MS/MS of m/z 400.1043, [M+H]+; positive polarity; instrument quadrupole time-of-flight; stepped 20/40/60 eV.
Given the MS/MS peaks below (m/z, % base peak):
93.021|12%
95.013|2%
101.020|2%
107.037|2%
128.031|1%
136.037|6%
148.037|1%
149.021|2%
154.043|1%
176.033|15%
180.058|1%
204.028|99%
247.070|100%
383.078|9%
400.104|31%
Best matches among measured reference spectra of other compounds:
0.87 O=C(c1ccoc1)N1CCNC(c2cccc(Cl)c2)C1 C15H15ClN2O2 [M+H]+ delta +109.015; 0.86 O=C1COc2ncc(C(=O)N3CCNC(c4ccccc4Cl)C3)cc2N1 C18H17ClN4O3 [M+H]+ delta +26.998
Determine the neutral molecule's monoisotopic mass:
399.0961
Candidate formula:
C18H17ClF3N3O2
Identify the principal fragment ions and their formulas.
383.078 C18H15ClF3N2O2+, 204.028 C8H5F3NO2+, 176.033 C7H5F3NO+
Groups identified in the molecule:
amide, secondary amine, benzene ring, pyridine, piperazine, trifluoromethyl, aryl chloride
Which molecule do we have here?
2-(3-chlorophenyl)-1-[6-(2,2,2-trifluoroethoxy)pyridine-3-carbonyl]piperazine
Structure, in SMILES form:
O=C(c1ccc(OCC(F)(F)F)nc1)N1CCNCC1c1cccc(Cl)c1
